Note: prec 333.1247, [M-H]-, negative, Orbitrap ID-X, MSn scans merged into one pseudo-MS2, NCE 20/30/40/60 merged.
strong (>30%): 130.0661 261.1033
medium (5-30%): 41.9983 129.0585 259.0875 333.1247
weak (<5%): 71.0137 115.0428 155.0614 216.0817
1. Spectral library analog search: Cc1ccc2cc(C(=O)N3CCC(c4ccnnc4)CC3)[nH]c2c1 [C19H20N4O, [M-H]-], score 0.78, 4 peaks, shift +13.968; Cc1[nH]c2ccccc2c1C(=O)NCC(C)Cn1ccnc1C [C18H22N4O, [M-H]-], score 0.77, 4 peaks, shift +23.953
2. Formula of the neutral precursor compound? C20H18N2O3
3. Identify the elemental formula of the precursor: C20H17N2O3-
4. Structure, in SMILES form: c1cccc2c(C3c4ccccc4C(=O)N3CCC(=O)O)c(C)[nH]c12
